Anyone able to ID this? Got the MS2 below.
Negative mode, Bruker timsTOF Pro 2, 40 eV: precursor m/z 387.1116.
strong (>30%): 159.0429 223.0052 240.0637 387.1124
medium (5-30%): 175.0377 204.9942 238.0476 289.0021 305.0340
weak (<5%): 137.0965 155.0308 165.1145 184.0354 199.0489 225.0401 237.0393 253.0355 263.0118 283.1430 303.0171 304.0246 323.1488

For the [M-H]- case the neutral comes to 387.1116 + 1.0073 = 388.1189 Da.
Within 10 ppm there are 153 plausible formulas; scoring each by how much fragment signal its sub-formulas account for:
C13H20F4N4O3S -0.9 ppm, 98%
C18H17FN4O5 +1.5 ppm, 96%
C16H19F3N4O2S +2.0 ppm, 95%
C16H19F3N4O2S and C13H20F4N4O3S tie on the fragments. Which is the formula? C16H19F3N4O2S (+2.0 ppm, RDBE 8).
Reading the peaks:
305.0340 C10H8F3N4O2S-, loss of C6H10
289.0021 C9H4F3N4O2S-, loss of C7H14
223.0052 C8H6F3O2S-, loss of C8H12N4
204.9942 C8H4F3OS-, loss of C8H14N4O
159.0429 C8H6F3-, loss of C8H12N4O2S
The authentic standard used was N-(1-cyclohexyl-1H-1,2,4-triazol-3-yl)-2-methyl-4-(trifluoromethyl)benzene-1-sulfonamide, C16H19F3N4O2S, SMILES C1(n2cnc(NS(=O)(=O)c3ccc(C(F)(F)F)cc3C)n2)CCCCC1.
